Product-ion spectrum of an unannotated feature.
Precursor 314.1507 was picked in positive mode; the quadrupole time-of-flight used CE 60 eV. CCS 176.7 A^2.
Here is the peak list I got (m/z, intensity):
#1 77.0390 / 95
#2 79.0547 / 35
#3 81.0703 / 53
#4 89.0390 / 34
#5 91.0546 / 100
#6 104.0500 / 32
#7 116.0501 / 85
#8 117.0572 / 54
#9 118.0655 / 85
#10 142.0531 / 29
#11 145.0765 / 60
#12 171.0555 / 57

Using [M+H]+, the arithmetic 314.1507 - 1.0073 gives 313.1434 Da for M.
Of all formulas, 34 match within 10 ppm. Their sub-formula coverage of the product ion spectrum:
C10H19N9OS +0.3 ppm, 92%
C17H19N3O3 +2.5 ppm, 100%
C15H21F2N3S +3.2 ppm, 92%
C15H16FN7 -5.4 ppm, 92%
The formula C17H19N3O3 best accounts for the observed fragments, at +2.5 ppm and RDBE 10.
Interpretation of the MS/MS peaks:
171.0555 C10H7N2O+, loss of C7H13NO2
145.0765 C9H9N2+, loss of C8H11NO3
91.0546 C7H7+, loss of C10H13N3O3
89.0390 C7H5+, loss of C10H15N3O3
81.0703 C6H9+, loss of C11H11N3O3
79.0547 C6H7+, loss of C11H13N3O3
77.0390 C6H5+, loss of C11H15N3O3; phenyl
Substructures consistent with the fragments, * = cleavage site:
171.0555 *C(=O)c1ccnn1-c1ccccc1
145.0765 *c1ccnn1-c1ccccc1
81.0703 *C1CCC(*)CC1
79.0547 *c1ccccc1
Pretty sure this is 4-(1-phenyl-1H-pyrazole-5-amido)cyclohexane-1-carboxylic acid, C17H19N3O3, SMILES O=C(NC1CCC(C(=O)O)CC1)c1ccnn1-c1ccccc1.
